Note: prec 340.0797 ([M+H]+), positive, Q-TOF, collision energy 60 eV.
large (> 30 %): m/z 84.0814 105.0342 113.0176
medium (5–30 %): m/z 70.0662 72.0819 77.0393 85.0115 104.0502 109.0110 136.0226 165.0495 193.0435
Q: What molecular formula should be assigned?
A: C14H17N3O3S2
Q: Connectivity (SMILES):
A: Cc1nnc(COc2ccccc2S(=O)(=O)N2CCCC2)s1
Q: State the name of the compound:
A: 2-methyl-5-{[2-(pyrrolidine-1-sulfonyl)phenoxy]methyl}-1,3,4-thiadiazole
